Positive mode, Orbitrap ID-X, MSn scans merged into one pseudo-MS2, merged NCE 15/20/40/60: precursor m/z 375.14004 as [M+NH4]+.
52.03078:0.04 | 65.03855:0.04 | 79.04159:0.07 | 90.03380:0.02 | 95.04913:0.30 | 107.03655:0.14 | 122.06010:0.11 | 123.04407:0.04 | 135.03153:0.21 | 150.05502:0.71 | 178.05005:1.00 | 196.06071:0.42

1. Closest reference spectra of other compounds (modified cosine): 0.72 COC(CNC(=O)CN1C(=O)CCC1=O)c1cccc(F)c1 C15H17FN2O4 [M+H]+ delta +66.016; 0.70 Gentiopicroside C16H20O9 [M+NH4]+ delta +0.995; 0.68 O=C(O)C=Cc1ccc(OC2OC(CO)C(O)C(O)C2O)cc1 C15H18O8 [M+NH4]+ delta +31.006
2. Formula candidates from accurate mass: C18H22Cl2FNO (-0.1 ppm), C11H24ClN5O2S2 (+0.6 ppm), C15H19NO9 (+0.7 ppm); 45 CHNOPSFCl formulas within 5 ppm
3. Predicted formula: C15H19NO9
4. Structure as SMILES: COc1ccc2c(c1)OC(OC1OC(CO)C(O)C(O)C1O)C(=O)N2
5. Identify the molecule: (2S,3R,4S,5S,6R)-2-[[(2R)-3-hydroxy-7-methoxy-2H-1,4-benzoxazin-2-yl]oxy]-6-(hydroxymethyl)oxane-3,4,5-triol
6. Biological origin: Zea mays
